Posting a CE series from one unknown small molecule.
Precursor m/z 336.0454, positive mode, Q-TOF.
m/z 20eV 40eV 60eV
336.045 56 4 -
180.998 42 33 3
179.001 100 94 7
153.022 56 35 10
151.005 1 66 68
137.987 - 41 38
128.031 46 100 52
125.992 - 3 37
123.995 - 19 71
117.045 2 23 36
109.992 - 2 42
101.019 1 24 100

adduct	[M+H]+
formula	C14H8ClF2N5O
smiles	O=C(Nc1ccc(F)cc1F)c1ccc(-n2cnnn2)cc1Cl
